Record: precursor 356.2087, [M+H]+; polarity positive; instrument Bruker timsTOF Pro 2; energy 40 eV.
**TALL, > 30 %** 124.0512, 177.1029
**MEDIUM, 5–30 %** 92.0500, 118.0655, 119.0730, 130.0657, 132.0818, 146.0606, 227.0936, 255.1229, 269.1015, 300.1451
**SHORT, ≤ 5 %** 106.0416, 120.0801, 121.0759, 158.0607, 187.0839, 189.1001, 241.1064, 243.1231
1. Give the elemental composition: C19H25N5O2
2. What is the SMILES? CC(C)COc1cncc(NCC2CC(=O)N(C)C2c2cccnc2)n1
